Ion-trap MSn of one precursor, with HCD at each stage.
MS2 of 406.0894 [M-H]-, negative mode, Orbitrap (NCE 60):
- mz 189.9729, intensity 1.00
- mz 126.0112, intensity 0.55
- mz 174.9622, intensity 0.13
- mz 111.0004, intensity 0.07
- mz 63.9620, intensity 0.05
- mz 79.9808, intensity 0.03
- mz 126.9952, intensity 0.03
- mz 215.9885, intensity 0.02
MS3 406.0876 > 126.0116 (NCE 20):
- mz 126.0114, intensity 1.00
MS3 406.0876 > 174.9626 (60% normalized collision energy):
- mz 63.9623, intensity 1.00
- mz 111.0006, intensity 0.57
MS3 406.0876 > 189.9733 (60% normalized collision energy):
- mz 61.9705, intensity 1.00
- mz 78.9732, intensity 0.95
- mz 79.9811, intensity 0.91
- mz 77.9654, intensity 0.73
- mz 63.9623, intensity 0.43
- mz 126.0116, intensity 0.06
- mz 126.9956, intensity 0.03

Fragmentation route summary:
C20H21ClNO4S- -(C14H17NO2)-> C6H4ClO2S-
C20H21ClNO4S- -(C14H16O2)-> C6H5ClNO2S-
{"formula": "C20H22ClNO4S", "smiles": "Cc1ccc2c(c1CCC(=O)O)CCC(NS(=O)(=O)c1ccc(Cl)cc1)C2", "name": "terutroban"}
